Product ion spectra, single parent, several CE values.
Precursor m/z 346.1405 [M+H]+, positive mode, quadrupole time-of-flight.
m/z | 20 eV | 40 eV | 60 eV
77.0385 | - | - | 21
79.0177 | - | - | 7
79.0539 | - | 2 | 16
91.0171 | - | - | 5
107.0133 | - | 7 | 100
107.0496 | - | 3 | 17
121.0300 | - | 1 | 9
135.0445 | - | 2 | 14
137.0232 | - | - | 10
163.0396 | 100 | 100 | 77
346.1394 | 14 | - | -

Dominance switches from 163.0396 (C9H7O3+) to 107.0133 (C6H3O2+) across the collision energy range.
{"fragments": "163.0396 C9H7O3+; 137.0232 C7H5O3+; 135.0445 C8H7O2+; 107.0496 C7H7O+; 107.0133 C6H3O2+; 79.0539 C6H7+; 77.0385 C6H5+", "formula": "C17H19N3O5", "smiles": "Cc1nnc(C2CN(C(=O)c3cccc4c3OCCO4)CC(C)O2)o1"}
